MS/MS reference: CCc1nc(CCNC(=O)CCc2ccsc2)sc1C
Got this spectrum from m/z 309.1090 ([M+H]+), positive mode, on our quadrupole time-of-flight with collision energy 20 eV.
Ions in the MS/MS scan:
<m_z>154.069 309.110 171.096 156.066 291.099</m_z>
<height>1.000 0.665 0.067 0.051 0.021</height>
<assignment>"C8H12NS+" "C15H21N2OS2+" "C8H15N2S+" "" "C15H19N2S2+"</assignment>
